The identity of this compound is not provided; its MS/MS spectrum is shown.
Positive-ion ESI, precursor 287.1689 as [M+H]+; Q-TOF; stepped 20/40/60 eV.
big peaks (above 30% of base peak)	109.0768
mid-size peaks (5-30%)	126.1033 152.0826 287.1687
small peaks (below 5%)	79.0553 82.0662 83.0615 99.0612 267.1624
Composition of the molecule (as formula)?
C13H20F2N4O
Predicted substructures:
urea, pyrazole
Q: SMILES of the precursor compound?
Cn1cc(CCNC(=O)NC2CCC(F)(F)CC2)cn1
